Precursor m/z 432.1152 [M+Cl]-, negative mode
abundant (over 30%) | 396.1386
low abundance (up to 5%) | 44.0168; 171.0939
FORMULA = C21H23N3O3S
PRECURSOR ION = C21H23ClN3O3S-
FRAGMENTS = 396.1386 C21H22N3O3S-
NEUTRAL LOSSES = ClH (hydrogen chloride) to 396.1386
GROUPS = ketone, sulfonamide, benzene ring, pyrazole
SMILES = CC(=O)c1ccc(S(=O)(=O)NCCn2nc(C)c(-c3ccccc3)c2C)cc1
INSTRUMENT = Orbitrap ID-X
COLLISION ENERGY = NCE 20%
